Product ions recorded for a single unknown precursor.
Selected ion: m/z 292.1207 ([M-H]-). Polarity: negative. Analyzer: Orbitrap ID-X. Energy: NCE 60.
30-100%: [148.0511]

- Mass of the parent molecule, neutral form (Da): 293.1277
- Give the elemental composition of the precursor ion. C16H14N5O-
- For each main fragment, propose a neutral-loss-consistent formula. 148.0511 C7H6N3O-
- m/z 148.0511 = C7H6N3O-
- Give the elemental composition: C16H15N5O
- Double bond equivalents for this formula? 12
- Translate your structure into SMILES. Cc1ccc2ncnc(N3Cc4nc(C)[nH]c(=O)c4C3)c2c1
